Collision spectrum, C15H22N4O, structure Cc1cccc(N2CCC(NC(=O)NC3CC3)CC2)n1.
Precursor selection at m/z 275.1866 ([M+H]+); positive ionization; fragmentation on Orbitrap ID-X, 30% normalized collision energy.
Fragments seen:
<moz>58.0650 121.0759 175.1230 192.1494 218.1288 275.1871</moz>
<I>5 32 28 8 100 4</I>
